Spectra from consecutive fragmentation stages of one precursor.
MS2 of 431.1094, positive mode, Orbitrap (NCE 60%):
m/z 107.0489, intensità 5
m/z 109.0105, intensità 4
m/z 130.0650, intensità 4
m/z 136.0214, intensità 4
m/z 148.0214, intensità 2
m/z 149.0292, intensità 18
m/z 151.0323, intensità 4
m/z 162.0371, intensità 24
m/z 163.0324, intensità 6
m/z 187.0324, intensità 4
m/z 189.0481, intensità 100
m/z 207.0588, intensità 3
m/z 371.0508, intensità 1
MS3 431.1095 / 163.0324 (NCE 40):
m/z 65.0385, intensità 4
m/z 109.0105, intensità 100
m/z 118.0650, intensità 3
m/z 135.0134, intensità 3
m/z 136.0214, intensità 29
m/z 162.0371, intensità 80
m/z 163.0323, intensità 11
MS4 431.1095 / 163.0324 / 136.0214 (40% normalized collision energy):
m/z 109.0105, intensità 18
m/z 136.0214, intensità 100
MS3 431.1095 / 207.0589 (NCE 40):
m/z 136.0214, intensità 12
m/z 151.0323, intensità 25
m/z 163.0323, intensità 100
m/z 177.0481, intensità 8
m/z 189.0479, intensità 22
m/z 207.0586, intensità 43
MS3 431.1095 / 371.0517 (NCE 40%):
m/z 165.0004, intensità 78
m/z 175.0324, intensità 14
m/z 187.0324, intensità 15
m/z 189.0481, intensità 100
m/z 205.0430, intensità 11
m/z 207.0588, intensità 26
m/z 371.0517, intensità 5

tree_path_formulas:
C21H23N2O4S2+, minus C13H16O4S gives C8H7N2S+, minus CHN gives C7H6NS+
C21H23N2O4S2+, minus C11H12O3S gives C10H11N2OS+
C21H23N2O4S2+, minus C3H8O gives C18H15N2O3S2+
{"adduct": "[M+H]+", "formula": "C21H22N2O4S2", "smiles": "c1(CC(=O)OC2CN(c3nc4ccccc4s3)C2)ccc(S(=O)(=O)C(C)C)cc1"}
